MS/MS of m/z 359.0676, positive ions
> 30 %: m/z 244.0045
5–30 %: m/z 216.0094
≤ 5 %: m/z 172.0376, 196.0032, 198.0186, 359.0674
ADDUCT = [M+H]+
FORMULA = C15H13F3N2O3S
SMILES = Cc1c(C(=O)N2CCC(C(=O)O)C2)sc2nc(C(F)(F)F)ccc12
INSTRUMENT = Bruker timsTOF Pro 2
COLLISION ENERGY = 40 eV
CCS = 178.4
